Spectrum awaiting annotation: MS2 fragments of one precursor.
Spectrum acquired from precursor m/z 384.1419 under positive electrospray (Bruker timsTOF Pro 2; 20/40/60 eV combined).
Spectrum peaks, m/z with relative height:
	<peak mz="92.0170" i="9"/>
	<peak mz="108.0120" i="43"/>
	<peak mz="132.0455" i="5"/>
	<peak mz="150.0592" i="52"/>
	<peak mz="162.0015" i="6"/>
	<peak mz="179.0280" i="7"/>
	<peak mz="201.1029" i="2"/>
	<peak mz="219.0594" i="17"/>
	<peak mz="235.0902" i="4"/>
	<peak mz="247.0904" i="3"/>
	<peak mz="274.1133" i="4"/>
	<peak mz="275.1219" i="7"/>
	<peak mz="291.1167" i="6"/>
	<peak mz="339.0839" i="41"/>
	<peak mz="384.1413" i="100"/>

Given [M+H]+, one obtains M = 384.1419 - 1.0073 = 383.1346 Da.
Got 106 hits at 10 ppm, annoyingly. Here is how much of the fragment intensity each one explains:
C15H19F2N7OS +1.7 ppm, 100%
C14H18FN7O5 -1.9 ppm, 95%
C17H25N3O3S2 +2.3 ppm, 100%
C13H21F3N5O3P +3.2 ppm, 95%
C15H22N5O5P -3.2 ppm, 95%
Fragment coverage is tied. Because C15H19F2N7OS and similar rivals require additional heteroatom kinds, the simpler C17H25N3O3S2 is chosen (+2.3 ppm; RDBE 7).
Fragment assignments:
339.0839 C15H19N2O3S2+, loss of dimethylamine or ethylamine (C2H7N)
219.0594 C11H11N2OS+, loss of C6H15NO2S
150.0592 C5H12NO2S+, loss of C12H14N2OS
108.0120 C2H6NO2S+, loss of C15H20N2OS
92.0170 C2H6NOS+, loss of C15H20N2O2S
Annotated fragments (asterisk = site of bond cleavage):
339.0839 *S(=O)(=O)CCCSc1nc2ccccc2c(=O)n1CCCC
150.0592 *CCCS(=O)(=O)N(C)C
108.0120 *S(=O)(=O)N(C)C
Verdict: CN(C)S(=O)(=O)CCCSc1nc2ccccc2c(=O)n1CCCC (formula C17H25N3O3S2).
Some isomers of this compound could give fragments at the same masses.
